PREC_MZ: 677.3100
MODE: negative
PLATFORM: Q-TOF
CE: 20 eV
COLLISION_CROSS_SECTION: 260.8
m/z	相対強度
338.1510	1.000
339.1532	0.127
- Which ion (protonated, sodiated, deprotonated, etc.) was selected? [2M-H]-
- State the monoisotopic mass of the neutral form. 339.1583
- Deduce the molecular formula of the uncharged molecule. C19H21N3O3
